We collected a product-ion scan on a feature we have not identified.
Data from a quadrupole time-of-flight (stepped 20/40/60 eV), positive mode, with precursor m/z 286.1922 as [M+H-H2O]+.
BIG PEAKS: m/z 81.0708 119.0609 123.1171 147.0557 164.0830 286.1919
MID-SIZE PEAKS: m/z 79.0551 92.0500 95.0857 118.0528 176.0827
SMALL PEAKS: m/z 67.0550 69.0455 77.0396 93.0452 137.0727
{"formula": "C17H25N3O2", "smiles": "CC1(C)CCC(O)(CNC(=O)c2cnc(C3CC3)nc2)CC1"}
